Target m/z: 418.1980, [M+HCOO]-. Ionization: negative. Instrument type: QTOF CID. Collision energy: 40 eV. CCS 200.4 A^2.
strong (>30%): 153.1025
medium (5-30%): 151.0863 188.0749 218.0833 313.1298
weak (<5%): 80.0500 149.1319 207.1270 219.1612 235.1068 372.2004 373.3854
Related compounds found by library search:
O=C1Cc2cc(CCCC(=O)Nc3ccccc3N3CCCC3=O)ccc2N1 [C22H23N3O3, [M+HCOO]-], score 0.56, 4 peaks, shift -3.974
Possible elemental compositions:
C17H31ClF3NO2 (+0.7 ppm), C20H27N3O4 (-1.0 ppm), C14H33Cl2N5O2 (-3.6 ppm), C11H26F3N9S (+3.8 ppm), C13H24F5N7 (-4.1 ppm); 55 CHNOPSFCl formulas within 10 ppm
Assigned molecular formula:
C20H27N3O4
Formula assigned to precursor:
C21H28N3O6-
If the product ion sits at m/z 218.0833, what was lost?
C9H16N2O3
Which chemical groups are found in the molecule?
lactam, urea, benzene ring, piperidine
Propose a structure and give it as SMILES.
CN1CC2C(CCCN2C(=O)NCC(C)(C)c2ccc3c(c2)OCO3)C1=O
